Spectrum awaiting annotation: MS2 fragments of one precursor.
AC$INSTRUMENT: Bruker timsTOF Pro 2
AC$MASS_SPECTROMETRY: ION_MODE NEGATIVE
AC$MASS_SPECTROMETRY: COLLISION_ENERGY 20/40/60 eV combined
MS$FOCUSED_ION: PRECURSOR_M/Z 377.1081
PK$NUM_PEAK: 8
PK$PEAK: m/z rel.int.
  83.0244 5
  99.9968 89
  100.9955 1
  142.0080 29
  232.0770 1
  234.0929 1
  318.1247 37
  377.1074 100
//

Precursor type [M-H]-; M(neutral) = 377.1081 + 1.0073 = 378.1154 Da.
Taking C20H18N4O2S from the 140 candidates at 10 ppm (+0.9 ppm error, RDBE 14).
Observed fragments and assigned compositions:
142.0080 C4H4N3OS-, loss of C16H13NO
99.9968 C2H2N3S-, loss of C18H15NO2
Fragment-to-structure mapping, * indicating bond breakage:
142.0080 *CC(=O)Nc1nncs1
99.9968 *Nc1nncs1
The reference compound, C(Cc1c(-c2ccc(OC)cc2)[nH]c2ccccc12)C(=O)Nc1nncs1, has the formula C20H18N4O2S.
